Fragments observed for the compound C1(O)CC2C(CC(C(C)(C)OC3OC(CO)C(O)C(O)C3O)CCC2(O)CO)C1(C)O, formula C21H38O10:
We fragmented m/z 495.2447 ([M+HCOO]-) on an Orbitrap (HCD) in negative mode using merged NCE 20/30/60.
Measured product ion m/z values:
Large (over 30%): 44.998 [CHO2-]	59.014 [C2H3O2-]	161.045 [C6H9O5-]	449.237 [C21H37O10-]	495.243. Medium (5 to 30%): 71.013 [C3H3O2-]	89.024 [C3H5O3-]	101.024 [C4H5O3-].
